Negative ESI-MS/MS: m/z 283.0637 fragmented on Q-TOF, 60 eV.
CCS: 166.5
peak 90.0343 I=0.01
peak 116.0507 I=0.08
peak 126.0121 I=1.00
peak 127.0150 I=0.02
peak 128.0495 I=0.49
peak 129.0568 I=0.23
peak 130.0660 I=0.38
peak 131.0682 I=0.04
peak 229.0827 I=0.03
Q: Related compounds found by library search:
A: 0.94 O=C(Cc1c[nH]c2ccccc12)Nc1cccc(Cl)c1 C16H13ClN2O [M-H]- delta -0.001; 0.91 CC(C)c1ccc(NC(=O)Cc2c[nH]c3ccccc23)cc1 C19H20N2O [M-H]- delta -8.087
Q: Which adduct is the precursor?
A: [M-H]-
Q: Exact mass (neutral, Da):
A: 284.0716
Q: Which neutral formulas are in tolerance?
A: C16H13ClN2O (-2.3 ppm), C7H14F2N6S2 (+7.2 ppm), C8H14ClFN4O4 (+7.8 ppm); 41 CHNOPSFCl formulas within 10 ppm
Q: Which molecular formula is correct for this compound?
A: C16H13ClN2O
Q: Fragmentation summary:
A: 130.0660 C9H8N-, 129.0568 C9H7N-, 128.0495 C9H6N-, 126.0121 C6H5ClN-, 116.0507 C8H6N-
Q: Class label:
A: Organoheterocyclic compounds > Indoles and derivatives
Q: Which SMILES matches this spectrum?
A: c1[nH]c2ccccc2c1CC(=O)Nc1ccc(Cl)cc1
